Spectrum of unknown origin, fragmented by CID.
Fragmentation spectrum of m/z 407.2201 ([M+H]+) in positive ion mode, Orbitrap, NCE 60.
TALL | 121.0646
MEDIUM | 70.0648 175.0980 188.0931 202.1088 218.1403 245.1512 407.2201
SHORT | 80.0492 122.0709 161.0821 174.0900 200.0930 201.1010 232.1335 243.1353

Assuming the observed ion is [M+H]+, M is 407.2201 - 1.0073 = 406.2128 Da.
Got 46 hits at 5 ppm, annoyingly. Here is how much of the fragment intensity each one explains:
C19H27FN6O3 -0.1 ppm, 100%
C20H31N4O3P -1.4 ppm, 75%
C13H28FN10O2P +2.4 ppm, 88%
C22H26N6O2 +2.7 ppm, 100%
Result: C22H26N6O2 (+2.7 ppm, RDBE 13). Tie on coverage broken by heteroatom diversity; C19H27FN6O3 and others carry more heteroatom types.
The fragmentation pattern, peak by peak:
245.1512 C12H17N6+, loss of C10H10O2
218.1403 C11H16N5+, loss of C11H11NO2
202.1088 C10H12N5+, loss of C12H15NO2
200.0930 C10H10N5+, loss of C12H17NO2
188.0931 C9H10N5+, loss of C13H17NO2
174.0900 C9H10N4+, loss of C13H17N2O2
121.0646 C8H9O+, loss of C14H18N6O; methoxybenzyl
70.0648 C4H8N+, loss of C18H19N5O2
Which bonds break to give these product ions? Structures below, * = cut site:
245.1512 *N1CCN(c2cnn3c(C4CC4)nnc3c2)CC1
121.0646 *Cc1ccc(OC)cc1
This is 1-(4-{3-CYCLOPROPYL-[1,2,4]TRIAZOLO[4,3-B]PYRIDAZIN-7-YL}PIPERAZIN-1-YL)-3-(4-METHOXYPHENYL)PROPAN-1-ONE (C22H26N6O2): COc1ccc(CCC(=O)N2CCN(c3cnn4c(C5CC5)nnc4c3)CC2)cc1
